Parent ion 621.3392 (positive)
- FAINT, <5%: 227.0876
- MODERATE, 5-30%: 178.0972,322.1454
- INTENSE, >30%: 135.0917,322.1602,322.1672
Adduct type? [2M+Na]+. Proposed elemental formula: C16H21N5O. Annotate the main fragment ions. 135.0917 C8H11N2+. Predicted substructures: amide. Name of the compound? N-[(4,5-dicyclopropyl-4H-1,2,4-triazol-3-yl)methyl]-1,5-dimethyl-1H-pyrrole-2-carboxamide. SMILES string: C1CC1c1nnc(CNC(=O)c2ccc(C)n2C)n1C1CC1. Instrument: Bruker timsTOF Pro 2. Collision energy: 60 eV. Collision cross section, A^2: 249.3.
